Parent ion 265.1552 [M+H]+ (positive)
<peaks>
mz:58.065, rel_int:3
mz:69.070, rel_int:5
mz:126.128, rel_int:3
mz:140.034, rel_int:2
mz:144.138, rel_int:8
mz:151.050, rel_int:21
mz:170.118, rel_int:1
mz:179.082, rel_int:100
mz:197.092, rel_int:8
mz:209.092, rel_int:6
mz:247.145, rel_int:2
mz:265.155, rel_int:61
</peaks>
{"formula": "C14H20N2O3", "fragments": "179.082 C9H11N2O2+, 151.050 C7H7N2O2+, 144.138 C8H18NO+", "smiles": "CC(C)C1CN(C(=O)c2ncccc2O)CCCO1", "instrument": "Orbitrap ID-X", "collision_energy": "NCE 20"}
